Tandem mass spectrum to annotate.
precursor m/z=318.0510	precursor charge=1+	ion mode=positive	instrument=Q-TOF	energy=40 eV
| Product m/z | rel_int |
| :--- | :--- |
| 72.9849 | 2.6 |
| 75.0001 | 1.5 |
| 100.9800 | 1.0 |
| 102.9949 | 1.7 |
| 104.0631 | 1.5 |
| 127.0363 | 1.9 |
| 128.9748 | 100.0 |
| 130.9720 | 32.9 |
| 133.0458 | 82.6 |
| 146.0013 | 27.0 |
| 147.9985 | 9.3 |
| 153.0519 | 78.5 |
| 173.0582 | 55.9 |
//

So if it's [M+H]+, the molecule itself is 318.0510 - 1.0073 = 317.0437 Da.
Of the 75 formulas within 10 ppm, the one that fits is C14H11ClF3NO2 (+2.2 ppm, RDBE 8).
Identify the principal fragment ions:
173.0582 C9H8F3+, loss of C5H4ClNO2
146.0013 C5H5ClNO2+, loss of C9H7F3
128.9748 C5H2ClO2+, loss of C9H10F3N
Substructure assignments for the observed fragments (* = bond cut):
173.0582 *C(C)c1ccc(C(F)(F)F)cc1
146.0013 *NC(=O)c1ccc(Cl)o1
128.9748 *C(=O)c1ccc(Cl)o1
Confirmed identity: 5-chloro-N-{1-[4-(trifluoromethyl)phenyl]ethyl}furan-2-carboxamide, C14H11ClF3NO2, N(C(=O)c1ccc(Cl)o1)C(C)c1ccc(C(F)(F)F)cc1
